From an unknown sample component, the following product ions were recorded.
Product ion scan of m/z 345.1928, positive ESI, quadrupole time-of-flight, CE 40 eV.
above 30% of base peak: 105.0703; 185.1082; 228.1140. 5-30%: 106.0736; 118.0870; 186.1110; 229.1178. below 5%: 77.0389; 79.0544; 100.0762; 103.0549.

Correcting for [M+H]+, the parent compound comes out at 345.1928 - 1.0073 = 344.1855 Da.
Got 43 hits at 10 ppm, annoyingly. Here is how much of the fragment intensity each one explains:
C15H25FN4O4 -1.3 ppm, 100%
C18H24N4O3 +2.0 ppm, 97%
C16H29N2O4P -2.8 ppm, 100%
Parsimony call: C18H24N4O3 (+2.0 ppm, RDBE 9) beats C15H25FN4O4, which covers the fragments equally but needs more heteroatom kinds.
Product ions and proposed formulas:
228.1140 C13H14N3O+, loss of C5H11NO2
185.1082 C12H13N2+, loss of C6H12N2O3
118.0870 C5H12NO2+, loss of C13H13N3O
105.0703 C8H9+, loss of C10H16N4O3
103.0549 C8H7+, loss of C10H18N4O3
Assign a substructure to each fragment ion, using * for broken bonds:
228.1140 *C(=O)NCc1nccn1CCc1ccccc1
185.1082 *Cc1nccn1CCc1ccccc1
118.0870 *N1CC(O)CC1CO
105.0703 *CCc1ccccc1
Correct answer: C(=O)(NCc1nccn1CCc1ccccc1)N1CC(O)CC1CO with formula C18H24N4O3
Spatial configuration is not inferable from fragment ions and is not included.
